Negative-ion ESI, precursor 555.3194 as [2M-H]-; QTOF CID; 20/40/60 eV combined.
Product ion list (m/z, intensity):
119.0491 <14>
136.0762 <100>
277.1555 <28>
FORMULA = C15H22N2O3
RDBE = 6
SMILES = c1cccc(O)c1CCNC(=O)NC1CCCOCC1
